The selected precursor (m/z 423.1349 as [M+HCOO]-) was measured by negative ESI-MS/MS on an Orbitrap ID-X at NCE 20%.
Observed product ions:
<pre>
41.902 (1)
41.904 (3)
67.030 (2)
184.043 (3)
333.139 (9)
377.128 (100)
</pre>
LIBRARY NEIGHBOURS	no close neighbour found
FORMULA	C17H22N4O4S
FRAGMENTS	377.128 C17H21N4O4S-; 333.139 C16H21N4O2S-
SMILES	CN(C)c1cccc(S(=O)(=O)N2CCCC(n3cc(C(=O)O)cn3)C2)c1
